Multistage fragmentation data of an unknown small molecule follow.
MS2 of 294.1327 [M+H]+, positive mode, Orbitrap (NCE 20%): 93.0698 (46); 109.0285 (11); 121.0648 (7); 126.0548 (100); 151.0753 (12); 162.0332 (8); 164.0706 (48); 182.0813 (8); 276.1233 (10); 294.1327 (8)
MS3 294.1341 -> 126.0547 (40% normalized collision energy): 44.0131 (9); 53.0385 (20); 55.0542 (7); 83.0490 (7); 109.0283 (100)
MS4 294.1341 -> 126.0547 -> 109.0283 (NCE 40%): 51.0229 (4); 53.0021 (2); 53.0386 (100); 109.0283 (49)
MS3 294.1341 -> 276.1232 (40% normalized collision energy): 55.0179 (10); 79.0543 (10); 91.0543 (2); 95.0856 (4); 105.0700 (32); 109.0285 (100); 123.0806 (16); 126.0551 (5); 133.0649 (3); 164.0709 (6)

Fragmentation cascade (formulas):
C15H20NO5+ -(C9H12O3)-> C6H8NO2+ -(H3N)-> C6H5O2+
C15H20NO5+ -(H2O)-> C15H18NO4+
{"formula": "C15H19NO5", "smiles": "c1(C(=O)NC2CCOC3(C2)CC(C(=O)O)C3)cc(C)co1"}
